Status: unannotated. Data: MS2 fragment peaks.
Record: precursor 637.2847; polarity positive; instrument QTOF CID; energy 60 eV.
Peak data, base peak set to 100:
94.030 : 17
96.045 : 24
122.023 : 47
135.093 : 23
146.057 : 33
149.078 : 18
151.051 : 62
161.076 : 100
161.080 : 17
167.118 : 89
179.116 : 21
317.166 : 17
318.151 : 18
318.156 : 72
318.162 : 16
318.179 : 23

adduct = [2M+H]+
neutral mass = 318.1380
precursor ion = C34H39F2N4O6+
fragments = 167.118 C9H15N2O+; 161.076 C11H10F+; 122.023 C6H4NO2+
formula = C17H19FN2O3
rdbe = 9
groups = urea; benzene ring; furan; aryl fluoride
smiles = N(CC1CCOC1c1ccc(F)cc1)C(=O)NCc1ccoc1
name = 3-{[(2R,3S)-2-(4-fluorophenyl)oxolan-3-yl]methyl}-1-[(furan-3-yl)methyl]urea
